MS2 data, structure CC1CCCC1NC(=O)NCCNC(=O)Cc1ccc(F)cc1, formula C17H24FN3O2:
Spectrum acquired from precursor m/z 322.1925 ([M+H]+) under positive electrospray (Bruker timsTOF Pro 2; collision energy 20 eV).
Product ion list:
DOMINANT | 84.0814; 261.1420; 322.1931
INTERMEDIATE | 110.0606
MINOR | 67.0432; 262.1340
